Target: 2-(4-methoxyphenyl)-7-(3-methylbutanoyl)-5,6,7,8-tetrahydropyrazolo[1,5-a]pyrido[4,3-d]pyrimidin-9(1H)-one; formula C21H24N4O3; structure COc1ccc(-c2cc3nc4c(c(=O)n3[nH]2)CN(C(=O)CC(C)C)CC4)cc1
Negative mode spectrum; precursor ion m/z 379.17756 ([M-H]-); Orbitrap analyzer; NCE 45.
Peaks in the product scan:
M/Z	rel. int.	ion
41.99822	0.029	CNO-
100.07654	0.410	C5H10NO-
251.06982	0.220
266.09308	1.000	C15H12N3O2-
279.08832	0.055	C15H11N4O2-
295.11978	0.047	C16H15N4O2-
364.15381	0.297	C20H20N4O3-
379.17746	0.259	C21H23N4O3-
